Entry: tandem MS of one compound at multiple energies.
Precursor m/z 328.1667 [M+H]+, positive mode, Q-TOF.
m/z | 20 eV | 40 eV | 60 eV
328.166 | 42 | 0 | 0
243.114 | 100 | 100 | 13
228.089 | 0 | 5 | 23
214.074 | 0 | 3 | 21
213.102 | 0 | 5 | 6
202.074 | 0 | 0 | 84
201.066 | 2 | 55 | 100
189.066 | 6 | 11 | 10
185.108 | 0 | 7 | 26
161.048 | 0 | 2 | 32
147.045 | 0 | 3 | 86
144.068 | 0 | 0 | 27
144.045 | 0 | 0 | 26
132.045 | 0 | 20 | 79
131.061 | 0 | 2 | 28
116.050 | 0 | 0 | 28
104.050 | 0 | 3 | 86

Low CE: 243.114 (C14H15N2O2+) most intense. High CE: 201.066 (C11H9N2O2+) most intense.
formula: C18H21N3O3
smiles: CCCC(NC(=O)C1CC1)c1nc(-c2ccc3c(c2)OCO3)c[nH]1
